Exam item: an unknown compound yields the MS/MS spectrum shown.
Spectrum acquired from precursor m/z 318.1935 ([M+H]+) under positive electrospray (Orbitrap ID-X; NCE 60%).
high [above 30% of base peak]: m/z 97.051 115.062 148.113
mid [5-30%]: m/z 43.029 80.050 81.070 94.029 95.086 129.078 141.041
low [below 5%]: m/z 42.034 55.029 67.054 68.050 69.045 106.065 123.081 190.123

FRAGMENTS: 148.113 C10H14N+; 141.041 C4H5N4O2+; 115.062 C3H7N4O+; 97.051 C3H5N4+; 95.086 C7H11+
FORMULA: C16H23N5O2
SMILES: COCc1nc(NC(=O)CC2(n3cccc3)CCCCC2)n[nH]1
